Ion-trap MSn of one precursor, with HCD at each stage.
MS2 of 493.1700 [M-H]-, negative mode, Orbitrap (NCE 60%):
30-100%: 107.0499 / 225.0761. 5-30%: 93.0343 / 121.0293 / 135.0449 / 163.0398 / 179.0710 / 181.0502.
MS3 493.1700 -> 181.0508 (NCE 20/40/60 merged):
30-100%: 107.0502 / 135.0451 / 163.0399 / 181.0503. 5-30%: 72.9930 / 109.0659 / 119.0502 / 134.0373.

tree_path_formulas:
C24H29O11- -(C15H20O7)-> C9H9O4-
formula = C24H30O11
class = Carbohydrates and carbohydrate conjugates
smiles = CC(O)C(O)(Cc1ccc(O)cc1)C(=O)OCc1ccc(OC2OC(CO)C(O)C(O)C2O)cc1
name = challenge-204
